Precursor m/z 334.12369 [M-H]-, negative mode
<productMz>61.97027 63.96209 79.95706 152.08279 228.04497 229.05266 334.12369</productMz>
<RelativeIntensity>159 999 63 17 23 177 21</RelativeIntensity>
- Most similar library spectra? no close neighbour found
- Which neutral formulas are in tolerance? C9H21N9OS2 (-0.2 ppm), C16H18F5NO (+0.3 ppm), C16H19ClFN5 (-1.0 ppm), C16H21N3O3S (+1.8 ppm), C10H22N7O2PS (+4.9 ppm); 29 CHNOPSFCl formulas within 5 ppm
- Identify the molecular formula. C16H21N3O3S
- Peak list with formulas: 229.05266 C8H11N3O3S-, 79.95706 O3S-, 63.96209 O2S-, 61.97027 NOS-
- Which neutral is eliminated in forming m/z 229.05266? C8H9
- SMILES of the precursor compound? Cc1cccc(CS(=O)(=O)Nc2cnn(C3CCOCC3)c2)c1
- Which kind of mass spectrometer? Orbitrap ID-X
- Energy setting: 45% (normalized)
